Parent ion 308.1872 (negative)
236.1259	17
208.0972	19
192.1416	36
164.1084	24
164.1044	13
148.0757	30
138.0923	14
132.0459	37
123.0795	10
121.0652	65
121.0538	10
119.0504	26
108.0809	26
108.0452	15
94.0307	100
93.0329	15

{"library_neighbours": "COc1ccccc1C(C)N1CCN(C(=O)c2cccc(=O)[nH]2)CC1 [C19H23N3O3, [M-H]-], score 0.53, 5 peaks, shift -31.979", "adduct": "[M-H]-", "formula": "C17H27NO4", "smiles": "C1(C)(OC)CC(NC(=O)C23CCC(C(=O)O)(CC2)C3)C1(C)C", "instrument": "Bruker timsTOF Pro 2", "collision_energy": "60 eV", "ccs": "190.5"}
